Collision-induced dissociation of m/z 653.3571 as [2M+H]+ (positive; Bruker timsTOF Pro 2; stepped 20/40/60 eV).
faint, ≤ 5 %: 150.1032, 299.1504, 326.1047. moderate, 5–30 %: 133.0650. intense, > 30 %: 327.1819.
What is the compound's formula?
C18H22N4O2
Which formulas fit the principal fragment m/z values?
327.1819 C18H23N4O2+, 299.1504 C16H19N4O2+, 133.0650 C9H9O+
Compound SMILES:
Cn1c(CNC(=O)C2OCCc3ccccc32)nnc1C1CCC1
Name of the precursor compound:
N-[(5-cyclobutyl-4-methyl-4H-1,2,4-triazol-3-yl)methyl]-3,4-dihydro-1H-2-benzopyran-1-carboxamide
